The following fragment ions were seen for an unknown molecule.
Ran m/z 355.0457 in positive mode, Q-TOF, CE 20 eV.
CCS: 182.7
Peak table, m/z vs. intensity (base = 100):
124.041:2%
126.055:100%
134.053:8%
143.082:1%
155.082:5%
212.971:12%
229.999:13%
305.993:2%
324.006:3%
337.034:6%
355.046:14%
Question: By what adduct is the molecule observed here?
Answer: [M+H]+
Question: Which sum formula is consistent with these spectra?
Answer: C15H16BrFN2O2
Question: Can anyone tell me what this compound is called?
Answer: N1-[(1R,2S)-2-(4-bromo-3-fluorophenyl)cyclopropyl]-N'1-methylcyclopropane-1,1-dicarboxamide
Question: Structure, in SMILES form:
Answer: CNC(=O)C1(C(=O)NC2CC2c2ccc(Br)c(F)c2)CC1
